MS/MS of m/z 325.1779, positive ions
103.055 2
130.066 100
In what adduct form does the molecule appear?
[M+H]+
Give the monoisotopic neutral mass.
324.1699
Q: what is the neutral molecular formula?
C17H20N6O
Which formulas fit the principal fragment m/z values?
130.066 C9H8N+
Unsaturation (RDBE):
11
Structure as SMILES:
NC(=O)c1ncn(C2CCCN(Cc3cccc4[nH]ccc34)C2)n1
Which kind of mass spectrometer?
Bruker timsTOF Pro 2
Which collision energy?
40 eV
CCS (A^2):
175.1
